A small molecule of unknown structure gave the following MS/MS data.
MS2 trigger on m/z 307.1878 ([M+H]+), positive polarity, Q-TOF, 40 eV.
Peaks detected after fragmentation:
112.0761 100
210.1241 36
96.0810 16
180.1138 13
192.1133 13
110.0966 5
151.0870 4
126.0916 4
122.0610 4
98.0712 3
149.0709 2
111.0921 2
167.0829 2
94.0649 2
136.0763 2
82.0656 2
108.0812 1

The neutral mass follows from [M+H]+ as 307.1878 - 1.0073 = 306.1805 Da.
Accurate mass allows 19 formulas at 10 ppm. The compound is C14H22N6O2 (+0.3 ppm, 7 rings plus double bonds).
Main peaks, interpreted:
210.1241 C10H16N3O2+, loss of C4H7N3
192.1133 C10H14N3O+, loss of C4H9N3O
180.1138 C9H14N3O+, loss of C5H9N3O
112.0761 C6H10NO+, loss of C8H13N5O
96.0810 C6H10N+, loss of C8H13N5O2
Bond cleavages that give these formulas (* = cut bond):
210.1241 *CN1CCCC(O)(Cc2nc(C)no2)C1
192.1133 *CN1CCCC(*)(Cc2nc(C)no2)C1
180.1138 *N1CCCC(*)(Cc2nc(C)no2)C1
Solution: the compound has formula C14H22N6O2 and SMILES CCn1ncnc1CN1CCCC(O)(Cc2nc(C)no2)C1.
